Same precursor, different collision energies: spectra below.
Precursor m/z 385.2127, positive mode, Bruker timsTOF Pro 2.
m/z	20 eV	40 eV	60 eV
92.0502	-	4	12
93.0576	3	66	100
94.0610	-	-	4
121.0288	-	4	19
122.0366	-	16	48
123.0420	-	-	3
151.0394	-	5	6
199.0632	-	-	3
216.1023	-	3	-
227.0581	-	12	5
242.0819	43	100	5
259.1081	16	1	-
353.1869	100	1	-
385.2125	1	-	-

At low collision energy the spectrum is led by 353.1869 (C21H25N2O3+); at high energy, 93.0576 (C6H7N+) takes over.
Question: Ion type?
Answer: [M+H]+
Question: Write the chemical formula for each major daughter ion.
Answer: 353.1869 C21H25N2O3+; 259.1081 C14H15N2O3+; 242.0819 C14H12NO3+; 122.0366 C7H6O2+; 121.0288 C7H5O2+; 93.0576 C6H7N+; 92.0502 C6H6N+
Question: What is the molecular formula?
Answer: C22H28N2O4
Question: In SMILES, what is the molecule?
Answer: COc1ccc(C(=O)NCC2(OC)CCCCC2)cc1OCc1ccncc1
